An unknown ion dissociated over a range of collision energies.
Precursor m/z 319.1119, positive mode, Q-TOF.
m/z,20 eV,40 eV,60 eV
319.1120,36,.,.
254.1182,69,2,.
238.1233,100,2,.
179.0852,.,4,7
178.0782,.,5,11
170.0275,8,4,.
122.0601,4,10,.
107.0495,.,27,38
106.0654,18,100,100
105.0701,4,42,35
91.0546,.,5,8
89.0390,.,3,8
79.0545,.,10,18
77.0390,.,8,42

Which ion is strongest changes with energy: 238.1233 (C16H16NO+) at the low end, 106.0654 (C7H8N+) at the high end.
ADDUCT: [M+H]+
FRAGMENTS: 238.1233 C16H16NO+; 106.0654 C7H8N+; 105.0701 C8H9+; 79.0545 C6H7+; 77.0390 C6H5+
FORMULA: C16H18N2O3S
SMILES: O=C(Cc1ccccc1C)NCc1ccc(S(N)(=O)=O)cc1
